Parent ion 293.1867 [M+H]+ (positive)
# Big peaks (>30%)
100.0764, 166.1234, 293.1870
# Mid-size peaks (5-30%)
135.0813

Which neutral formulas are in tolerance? C16H24N2O3 (+2.5 ppm), C15H29ClO3 (-3.8 ppm), C14H21FN6 (-6.0 ppm), C9H21FN8O2 (+7.8 ppm), C16H27ClF2 (+8.5 ppm); 14 CHNOPSFCl formulas within 10 ppm. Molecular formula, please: C16H24N2O3. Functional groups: amide, methoxy, secondary amine, benzene ring, morpholine. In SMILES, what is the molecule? COc1ccccc1CCN(C)C(=O)C1NCCOC1C. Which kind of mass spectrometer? Bruker timsTOF Pro 2. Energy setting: 20 eV. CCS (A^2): 160.9.
